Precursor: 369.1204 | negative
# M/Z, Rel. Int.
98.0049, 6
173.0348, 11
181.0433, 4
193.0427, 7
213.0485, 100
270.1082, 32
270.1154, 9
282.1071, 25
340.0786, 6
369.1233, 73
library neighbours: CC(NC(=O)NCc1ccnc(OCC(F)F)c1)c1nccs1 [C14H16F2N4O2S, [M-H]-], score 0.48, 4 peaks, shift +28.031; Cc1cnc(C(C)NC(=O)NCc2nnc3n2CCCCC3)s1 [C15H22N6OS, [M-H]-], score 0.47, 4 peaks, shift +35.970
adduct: [M-H]-
neutral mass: 370.1275
formula: C16H20F2N4O2S
precursor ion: C16H19F2N4O2S-
fragments: 213.0485 C9H7F2N2O2-, 193.0427 C9H6FN2O2-, 173.0348 C9H5N2O2-
groups: urea, pyridine, thiazole
smiles: CCC(NC(=O)NCc1ccnc(OCC(F)F)c1)c1nc(C)cs1
name: 1-{[2-(2,2-difluoroethoxy)pyridin-4-yl]methyl}-3-[1-(4-methyl-1,3-thiazol-2-yl)propyl]urea
instrument: Bruker timsTOF Pro 2
collision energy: 20 eV
ccs: 192.0
